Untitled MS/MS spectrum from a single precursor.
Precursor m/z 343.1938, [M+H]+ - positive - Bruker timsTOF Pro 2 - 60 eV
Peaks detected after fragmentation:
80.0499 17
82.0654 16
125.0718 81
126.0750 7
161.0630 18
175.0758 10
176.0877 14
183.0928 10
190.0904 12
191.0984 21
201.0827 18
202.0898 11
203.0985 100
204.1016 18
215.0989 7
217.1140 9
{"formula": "C19H23FN4O", "smiles": "Cc1nc2ccc(F)cc2c(N2CCC(N3CCNC3=O)CC2)c1C"}
